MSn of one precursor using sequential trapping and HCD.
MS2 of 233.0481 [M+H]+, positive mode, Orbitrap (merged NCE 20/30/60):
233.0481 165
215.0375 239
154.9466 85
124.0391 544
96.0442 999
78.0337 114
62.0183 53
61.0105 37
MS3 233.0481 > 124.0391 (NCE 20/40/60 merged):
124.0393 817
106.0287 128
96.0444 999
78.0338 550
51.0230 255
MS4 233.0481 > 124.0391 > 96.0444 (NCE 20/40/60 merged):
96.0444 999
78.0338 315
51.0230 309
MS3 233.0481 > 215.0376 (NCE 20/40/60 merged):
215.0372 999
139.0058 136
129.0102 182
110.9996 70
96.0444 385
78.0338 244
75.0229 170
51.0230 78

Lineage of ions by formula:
C12H10ClN2O+ -(H2O)-> C12H8ClN2+
{"formula": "C12H9ClN2O", "smiles": "O=C(Nc1cccc(Cl)c1)c1ccccn1"}
